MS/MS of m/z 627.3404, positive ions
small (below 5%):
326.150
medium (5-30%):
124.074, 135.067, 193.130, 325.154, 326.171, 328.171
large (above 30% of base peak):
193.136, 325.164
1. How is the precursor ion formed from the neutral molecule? [2M+Na]+
2. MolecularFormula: C16H22N4O2
3. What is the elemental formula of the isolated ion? C32H44N8NaO4+
4. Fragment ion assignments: 325.164 C16H22N4NaO2+
5. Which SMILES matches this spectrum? CC(C)c1cnc(CN2CCCC2c2noc(C3CC3)n2)o1
6. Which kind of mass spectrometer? Bruker timsTOF Pro 2
7. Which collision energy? 40 eV
8. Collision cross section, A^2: 248.0
